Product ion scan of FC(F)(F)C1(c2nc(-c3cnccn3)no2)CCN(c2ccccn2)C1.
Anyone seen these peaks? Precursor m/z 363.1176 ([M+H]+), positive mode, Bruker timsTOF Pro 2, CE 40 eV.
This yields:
   m/z (Th)  norm. int.
-----------------------
    363.118           5
    257.065           5
    243.075          41
    223.068           4
    215.080         100
    214.072           4
    213.064           6
    195.074          60
    193.058           6
    187.049           4
    175.068          21
    146.085           5
    145.077           4
    137.022          63
    119.061           4
    109.027          13
    107.061           5
    106.041           8
     89.020           5
     78.035           6
Ion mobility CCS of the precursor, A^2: 172.8
